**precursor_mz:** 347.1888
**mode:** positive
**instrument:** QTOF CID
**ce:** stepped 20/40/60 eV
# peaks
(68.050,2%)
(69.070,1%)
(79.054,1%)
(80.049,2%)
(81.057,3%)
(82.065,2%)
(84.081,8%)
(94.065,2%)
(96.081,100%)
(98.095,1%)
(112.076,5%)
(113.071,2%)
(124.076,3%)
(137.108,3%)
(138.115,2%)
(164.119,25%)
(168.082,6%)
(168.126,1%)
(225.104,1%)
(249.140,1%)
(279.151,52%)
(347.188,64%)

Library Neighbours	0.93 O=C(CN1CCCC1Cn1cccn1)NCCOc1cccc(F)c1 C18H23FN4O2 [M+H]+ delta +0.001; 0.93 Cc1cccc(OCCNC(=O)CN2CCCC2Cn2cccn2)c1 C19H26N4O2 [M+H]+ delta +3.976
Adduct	[M+H]+
Formula	C18H23FN4O2
Smiles	O=C(CN1CCCC1Cn1cccn1)NCCOc1ccc(F)cc1
